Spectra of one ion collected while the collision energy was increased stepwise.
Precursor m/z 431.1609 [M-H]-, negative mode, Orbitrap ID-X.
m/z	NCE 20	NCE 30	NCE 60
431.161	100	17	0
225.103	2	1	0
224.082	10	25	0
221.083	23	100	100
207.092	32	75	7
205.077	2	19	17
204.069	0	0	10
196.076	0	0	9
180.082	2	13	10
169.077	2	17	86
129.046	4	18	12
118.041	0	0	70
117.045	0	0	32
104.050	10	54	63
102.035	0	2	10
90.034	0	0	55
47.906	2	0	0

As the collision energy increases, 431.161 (C26H19N6O-) gives way to 221.083 (C13H9N4-) as the dominant ion.
Key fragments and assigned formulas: 221.083 C13H9N4-, 169.077 C11H9N2-, 129.046 C8H5N2-, 117.045 C7H5N2-
Provide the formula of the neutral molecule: C26H20N6O
Identify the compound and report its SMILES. O=C(Cn1nnc(-c2ccncc2)c1-c1ccccc1)Nc1ccc(-c2ccccc2)cn1
Identified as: IWP-O1
